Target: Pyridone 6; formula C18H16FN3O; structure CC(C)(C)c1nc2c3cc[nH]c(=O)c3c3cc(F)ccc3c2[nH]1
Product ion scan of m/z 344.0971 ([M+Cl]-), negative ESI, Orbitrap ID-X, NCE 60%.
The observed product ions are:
"Peak m/z","Relative","ion"
"278.0724","3","C16H9FN3O-"
"292.0882","100","C17H11FN3O-"
"293.0960","11","C17H12FN3O-"
"308.1194","52","C18H15FN3O-"
